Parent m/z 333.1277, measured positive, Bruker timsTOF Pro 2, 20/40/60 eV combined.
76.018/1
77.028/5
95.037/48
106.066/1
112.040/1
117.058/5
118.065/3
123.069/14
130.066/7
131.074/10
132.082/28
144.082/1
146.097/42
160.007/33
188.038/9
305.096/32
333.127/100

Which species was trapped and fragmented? [M+H]+. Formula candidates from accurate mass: C17H20N2O3S (+2.9 ppm), C16H22ClFO4 (+4.1 ppm), C15H22FO5P (+4.6 ppm), C17H20F4S (-5.3 ppm); 72 CHNOPSFCl formulas within 10 ppm. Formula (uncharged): C17H20N2O3S. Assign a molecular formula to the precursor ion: C17H21N2O3S+. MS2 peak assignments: 305.096 C15H17N2O3S+; 188.038 C7H10NO3S+; 160.007 C5H6NO3S+; 146.097 C10H12N+; 132.082 C9H10N+; 131.074 C9H9N+; 123.069 C7H9NO+; 95.037 C5H5NO+. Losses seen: C2H4 (ethylene) to 305.096. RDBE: 9. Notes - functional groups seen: aniline nitrogen, sulfonamide, benzene ring, pyridine. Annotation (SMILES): CCOc1ccc(S(=O)(=O)N2CCC(C)c3ccccc32)cn1.
